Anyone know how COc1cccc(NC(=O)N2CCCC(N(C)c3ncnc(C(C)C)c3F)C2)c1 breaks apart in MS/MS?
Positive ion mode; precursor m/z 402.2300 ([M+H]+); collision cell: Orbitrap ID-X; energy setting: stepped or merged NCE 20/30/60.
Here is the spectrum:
402.230   805 | 279.162   413 | 264.138   23 | 253.182   698 | 233.128   105 | 170.109   731 | 155.085   70 | 150.055   23 |
84.081   999 | 67.054   24 | 56.049   193 | 55.054   40
